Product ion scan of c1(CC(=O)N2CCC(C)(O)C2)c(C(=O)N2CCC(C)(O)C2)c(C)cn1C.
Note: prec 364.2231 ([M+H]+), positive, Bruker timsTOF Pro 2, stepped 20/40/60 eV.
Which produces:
above 30% of base peak at m/z 263.140 [C14H19N2O3+]; 136.076 [C8H10NO+].
5-30% at m/z 364.223 [C19H30N3O4+]; 235.145 [C13H19N2O2+]; 164.071 [C9H10NO2+]; 162.055 [C9H8NO2+]; 152.071.
below 5% at m/z 235.108 [C12H15N2O3+]; 108.081 [C7H10N+].
Collision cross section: 191.9
